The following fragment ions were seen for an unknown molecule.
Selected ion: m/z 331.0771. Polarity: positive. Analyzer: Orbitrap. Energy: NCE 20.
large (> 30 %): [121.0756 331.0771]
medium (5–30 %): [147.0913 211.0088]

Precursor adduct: [M+H]+. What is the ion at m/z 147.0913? C9H11N2+. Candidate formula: C16H15ClN4S. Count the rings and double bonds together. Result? 11. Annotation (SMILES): Clc1cccc2sc(N3CCN(c4ccccn4)CC3)nc12.
